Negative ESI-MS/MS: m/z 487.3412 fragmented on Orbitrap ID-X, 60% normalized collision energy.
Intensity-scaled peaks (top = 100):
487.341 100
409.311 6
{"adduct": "[M-H]-", "formula": "C30H48O5", "np_class": "Terpenoids; Triterpenoids", "groups": "carboxylic acid; alcohol", "name": "Asiatic acid", "smiles": "CC12CCC3(C(=O)O)CCC(C)C(C)C3C1=CCC1C3(C)CC(O)C(O)C(C)(CO)C3CCC12C"}
